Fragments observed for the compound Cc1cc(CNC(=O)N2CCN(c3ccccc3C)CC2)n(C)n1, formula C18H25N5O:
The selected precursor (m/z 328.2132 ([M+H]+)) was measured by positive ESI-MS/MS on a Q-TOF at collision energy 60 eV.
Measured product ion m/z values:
m/z;INTENSITY;ion
82.066;0.02;C5H8N+
91.055;0.07;C7H7+
95.061;0.08;C5H7N2+
97.077;0.09;C5H9N2+
106.066;0.02;C7H8N+
109.077;1.00;C6H9N2+
117.058;0.04;C8H7N+
118.066;0.13;C8H8N+
119.074;0.16;C8H9N+
120.081;0.05;C8H10N+
132.082;0.06;C9H10N+
134.098;0.23;C9H12N+
152.083;0.43;C7H10N3O+
